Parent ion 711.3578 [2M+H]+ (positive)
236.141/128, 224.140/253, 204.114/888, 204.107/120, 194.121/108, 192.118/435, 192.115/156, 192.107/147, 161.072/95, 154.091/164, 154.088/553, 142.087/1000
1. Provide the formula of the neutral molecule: C17H21N7O2
2. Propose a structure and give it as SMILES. O=C1CC(CNc2cnc(C#N)cn2)C(c2cnn(C)c2)N1CCOC
3. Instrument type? Bruker timsTOF Pro 2
4. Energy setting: 60 eV
5. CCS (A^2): 260.3
